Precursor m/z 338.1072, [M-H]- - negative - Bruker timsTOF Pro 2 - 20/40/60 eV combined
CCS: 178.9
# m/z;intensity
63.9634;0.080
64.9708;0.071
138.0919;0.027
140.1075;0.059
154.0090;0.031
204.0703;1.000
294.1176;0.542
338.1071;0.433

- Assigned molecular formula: C16H21NO5S
- Write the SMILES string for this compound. Cc1ccc(S(=O)(=O)N2CC3(CCC3)OCC2C)cc1C(=O)O
